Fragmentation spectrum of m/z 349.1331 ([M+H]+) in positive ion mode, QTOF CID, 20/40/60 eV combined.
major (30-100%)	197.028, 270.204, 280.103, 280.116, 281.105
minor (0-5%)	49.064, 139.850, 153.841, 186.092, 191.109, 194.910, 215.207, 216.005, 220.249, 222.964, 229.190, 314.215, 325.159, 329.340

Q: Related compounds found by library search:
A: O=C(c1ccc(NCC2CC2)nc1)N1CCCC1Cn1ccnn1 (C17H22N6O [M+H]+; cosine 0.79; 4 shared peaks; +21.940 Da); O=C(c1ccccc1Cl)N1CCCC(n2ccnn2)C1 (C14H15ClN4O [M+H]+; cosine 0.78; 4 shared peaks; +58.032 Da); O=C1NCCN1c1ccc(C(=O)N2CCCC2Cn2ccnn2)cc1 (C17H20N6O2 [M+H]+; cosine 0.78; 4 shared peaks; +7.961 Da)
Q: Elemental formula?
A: C16H20N4O3S
Q: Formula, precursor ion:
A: C16H21N4O3S+
Q: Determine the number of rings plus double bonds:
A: 9
Q: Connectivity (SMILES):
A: O=S(=O)(c1ccc2c(c1)CCCO2)N1CCCC(n2ccnn2)C1
